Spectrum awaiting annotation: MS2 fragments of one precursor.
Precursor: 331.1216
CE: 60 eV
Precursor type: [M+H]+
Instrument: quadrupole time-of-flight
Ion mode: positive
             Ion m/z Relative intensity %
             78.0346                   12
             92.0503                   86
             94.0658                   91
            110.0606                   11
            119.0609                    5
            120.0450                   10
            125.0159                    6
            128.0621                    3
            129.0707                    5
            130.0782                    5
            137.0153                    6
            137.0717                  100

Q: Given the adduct [M+H]+, what is the neutral mass? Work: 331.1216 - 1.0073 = 330.1143 Da.
The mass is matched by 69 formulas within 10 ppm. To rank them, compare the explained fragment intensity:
C13H16F2N4O4 +1.1 ppm, 100%
C18H19ClN2O2 +2.5 ppm, 100%
C17H19N2O3P +3.0 ppm, 100%
Candidates C18H19ClN2O2 and C13H16F2N4O4 explain the spectrum equally; C18H19ClN2O2 is correct (+2.5 ppm, RDBE 10).
Identify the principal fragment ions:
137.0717 C7H9N2O+, loss of C11H11ClO
137.0153 C8H6Cl+, loss of C10H14N2O2
129.0707 C10H9+, loss of C8H11ClN2O2
125.0159 C7H6Cl+, loss of C11H14N2O2; chlorobenzyl
120.0450 C7H6NO+, loss of C11H14ClNO
110.0606 C6H8NO+, loss of C12H12ClNO
94.0658 C6H8N+, loss of C12H12ClNO2
92.0503 C6H6N+, loss of C12H14ClNO2
78.0346 C5H4N+, loss of C13H16ClNO2
Best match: N-[4-(4-chlorophenyl)oxan-4-yl]-6-methylpyridine-3-carboxamide (C18H19ClN2O2), SMILES C1CC(NC(=O)c2ccc(C)nc2)(c2ccc(Cl)cc2)CCO1
